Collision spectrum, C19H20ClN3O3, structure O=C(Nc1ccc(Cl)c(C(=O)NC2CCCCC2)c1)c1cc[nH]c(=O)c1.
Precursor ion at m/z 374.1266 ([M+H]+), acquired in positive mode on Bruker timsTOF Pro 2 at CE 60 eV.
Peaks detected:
ProductMz  Relative intensity
94.029  38
95.037  8
99.000  12
122.024  100
126.995  6
155.061  8
156.069  9
183.056  5
184.040  4
184.064  19
192.022  5
201.022  6
205.017  4
211.051  13
212.058  8
219.032  6
229.017  12
230.024  7
247.027  12
275.023  19
Collision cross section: 188.3
